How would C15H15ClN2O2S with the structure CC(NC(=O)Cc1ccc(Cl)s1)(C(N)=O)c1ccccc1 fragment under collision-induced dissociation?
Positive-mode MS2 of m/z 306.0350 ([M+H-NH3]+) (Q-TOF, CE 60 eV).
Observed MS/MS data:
79.0555 : 93 C6H7+ / 87.0009 : 92 / 94.9956 : 65 C5H3S+ / 96.0035 : 53 C5H4S+ / 103.0545 : 104 C8H7+ / 120.0812 : 947 C8H10N+ / 130.9724 : 1000 C5H4ClS+
